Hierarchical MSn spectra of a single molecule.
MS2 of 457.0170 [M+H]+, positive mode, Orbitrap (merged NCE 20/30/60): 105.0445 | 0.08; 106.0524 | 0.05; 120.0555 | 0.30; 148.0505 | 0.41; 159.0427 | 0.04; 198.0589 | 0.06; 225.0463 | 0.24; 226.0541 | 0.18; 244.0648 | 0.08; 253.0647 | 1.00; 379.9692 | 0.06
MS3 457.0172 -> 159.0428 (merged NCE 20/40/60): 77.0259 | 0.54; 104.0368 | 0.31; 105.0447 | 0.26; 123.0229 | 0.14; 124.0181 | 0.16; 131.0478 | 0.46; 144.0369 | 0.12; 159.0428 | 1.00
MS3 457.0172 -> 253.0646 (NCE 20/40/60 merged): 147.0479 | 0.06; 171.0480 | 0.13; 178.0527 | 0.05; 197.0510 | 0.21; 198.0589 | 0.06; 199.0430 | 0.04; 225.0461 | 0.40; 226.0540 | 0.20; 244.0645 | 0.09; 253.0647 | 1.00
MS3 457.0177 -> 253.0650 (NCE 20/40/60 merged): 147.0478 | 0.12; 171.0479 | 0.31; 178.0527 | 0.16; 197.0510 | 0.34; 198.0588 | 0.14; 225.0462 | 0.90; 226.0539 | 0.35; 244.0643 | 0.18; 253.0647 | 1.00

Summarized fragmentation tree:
C16H15FIN4O3+ -(C8H10FINO2)-> C8H5N3O+
C16H15FIN4O3+ -(C2H7INO2)-> C14H8FN3O+
What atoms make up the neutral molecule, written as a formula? C16H14FIN4O3. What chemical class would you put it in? Imidazopyridines. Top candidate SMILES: O=C(NOCCO)c1ccc2cncn2c1Nc1ccc(I)cc1F.
